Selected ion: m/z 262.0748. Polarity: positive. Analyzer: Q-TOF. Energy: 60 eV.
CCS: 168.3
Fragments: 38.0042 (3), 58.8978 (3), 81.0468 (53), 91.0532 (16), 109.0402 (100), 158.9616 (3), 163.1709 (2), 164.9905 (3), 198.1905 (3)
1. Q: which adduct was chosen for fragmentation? [M+H-CH3OH]+
2. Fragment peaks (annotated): 109.0402 C5H5N2O+; 91.0532 C7H7+; 38.0042 C2N+
3. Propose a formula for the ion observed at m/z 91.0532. C7H7+
4. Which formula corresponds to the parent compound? C14H16ClN3O2
5. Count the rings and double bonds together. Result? 8
6. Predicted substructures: amide, methoxy, benzene ring, imidazole, aryl chloride
7. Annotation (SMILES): COC(CNC(=O)c1cn(C)cn1)c1ccc(Cl)cc1
